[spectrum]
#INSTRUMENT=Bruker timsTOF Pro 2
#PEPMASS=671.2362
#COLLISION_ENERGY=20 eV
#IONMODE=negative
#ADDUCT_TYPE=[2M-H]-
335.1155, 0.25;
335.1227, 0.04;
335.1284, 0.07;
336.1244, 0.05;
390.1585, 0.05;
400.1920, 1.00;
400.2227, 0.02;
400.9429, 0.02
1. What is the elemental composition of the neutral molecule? C18H16N4O3
2. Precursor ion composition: C36H31N8O6-
3. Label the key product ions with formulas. 335.1155 C18H15N4O3-
